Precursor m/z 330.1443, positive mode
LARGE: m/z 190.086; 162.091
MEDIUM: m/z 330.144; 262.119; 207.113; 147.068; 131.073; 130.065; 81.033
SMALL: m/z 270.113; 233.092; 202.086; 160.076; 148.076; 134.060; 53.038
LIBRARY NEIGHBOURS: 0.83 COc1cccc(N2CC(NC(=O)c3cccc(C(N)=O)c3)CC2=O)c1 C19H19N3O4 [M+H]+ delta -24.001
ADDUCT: [M+H]+
FORMULA: C17H19N3O4
FRAGMENTS: 190.086 C11H12NO2+, 162.091 C10H12NO+, 81.033 C5H5O+
SMILES: COc1cccc(N2CC(NC(=O)NCc3ccco3)CC2=O)c1
INSTRUMENT: Orbitrap ID-X
COLLISION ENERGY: NCE 15/20/60 merged
